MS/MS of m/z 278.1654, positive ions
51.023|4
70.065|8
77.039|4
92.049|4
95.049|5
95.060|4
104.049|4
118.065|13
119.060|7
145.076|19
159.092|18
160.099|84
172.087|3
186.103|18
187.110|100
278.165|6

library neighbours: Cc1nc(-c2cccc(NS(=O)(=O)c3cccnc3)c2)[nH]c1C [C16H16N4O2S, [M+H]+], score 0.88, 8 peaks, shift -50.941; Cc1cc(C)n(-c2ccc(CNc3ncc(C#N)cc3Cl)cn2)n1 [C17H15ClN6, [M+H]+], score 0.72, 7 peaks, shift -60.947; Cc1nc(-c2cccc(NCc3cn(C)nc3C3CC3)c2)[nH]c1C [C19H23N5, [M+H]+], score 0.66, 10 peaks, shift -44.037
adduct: [M+H]+
formula: C18H19N3
fragments: 187.110 C11H13N3+; 186.103 C11H12N3+; 159.092 C10H11N2+
diagnostic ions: 77.039 = phenyl
smiles: Cc1nc(-c2cccc(NCc3ccccc3)c2)[nH]c1C
instrument: Orbitrap ID-X, MSn scans merged into one pseudo-MS2
collision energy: merged NCE 20/40/45/60
